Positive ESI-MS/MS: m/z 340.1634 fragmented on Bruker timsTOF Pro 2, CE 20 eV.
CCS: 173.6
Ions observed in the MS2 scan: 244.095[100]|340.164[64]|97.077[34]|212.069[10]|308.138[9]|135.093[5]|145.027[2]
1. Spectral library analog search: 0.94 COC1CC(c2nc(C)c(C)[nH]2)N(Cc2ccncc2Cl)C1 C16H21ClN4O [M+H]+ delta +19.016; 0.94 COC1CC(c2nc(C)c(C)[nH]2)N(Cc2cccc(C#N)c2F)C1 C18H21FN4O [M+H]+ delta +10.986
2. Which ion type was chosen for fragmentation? [M+H]+
3. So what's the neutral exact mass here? 339.1558
4. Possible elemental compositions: C12H26N3O6P (+0.6 ppm), C17H20F3N3O (+0.8 ppm), C15H25N5S2 (+2.9 ppm), C13H25NO9 (+9.4 ppm); 45 CHNOPSFCl formulas within 10 ppm
5. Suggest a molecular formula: C17H20F3N3O
6. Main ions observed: 308.138 C16H17F3N3+, 244.095 C12H13F3NO+, 212.069 C11H9F3N+, 97.077 C5H9N2+
7. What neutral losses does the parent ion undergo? CH4O (methanol) to 308.138
8. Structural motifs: methoxy; tertiary amine; benzene ring; pyrrolidine; imidazole; aryl fluoride
9. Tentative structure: COC1CC(c2nc(C)c(C)[nH]2)N(Cc2cc(F)c(F)cc2F)C1
